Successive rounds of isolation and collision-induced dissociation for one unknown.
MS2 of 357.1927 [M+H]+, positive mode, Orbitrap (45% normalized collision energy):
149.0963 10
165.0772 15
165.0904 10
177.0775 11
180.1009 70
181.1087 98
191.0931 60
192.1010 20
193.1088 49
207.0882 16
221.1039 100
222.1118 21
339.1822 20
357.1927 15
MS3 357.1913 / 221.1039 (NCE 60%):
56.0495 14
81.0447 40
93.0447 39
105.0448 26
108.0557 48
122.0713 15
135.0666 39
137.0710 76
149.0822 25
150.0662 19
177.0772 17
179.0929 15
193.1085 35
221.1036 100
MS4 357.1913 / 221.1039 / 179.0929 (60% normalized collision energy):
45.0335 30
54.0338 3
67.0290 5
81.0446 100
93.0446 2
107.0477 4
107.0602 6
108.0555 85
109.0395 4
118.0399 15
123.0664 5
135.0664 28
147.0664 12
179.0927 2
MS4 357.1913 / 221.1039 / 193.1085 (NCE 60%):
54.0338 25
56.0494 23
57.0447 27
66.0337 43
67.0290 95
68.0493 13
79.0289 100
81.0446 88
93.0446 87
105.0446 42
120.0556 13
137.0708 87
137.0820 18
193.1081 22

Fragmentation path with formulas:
C19H25N4O3+, minus C9H12O gives C10H13N4O2+, minus C2H2O gives C8H11N4O+
C19H25N4O3+, minus C9H12O gives C10H13N4O2+, minus CO gives C9H13N4O+
Formula: C19H24N4O3
Smiles: CC(C)c1ccc(OCC(=O)Nc2cc(N3CCOCC3)ncn2)cc1
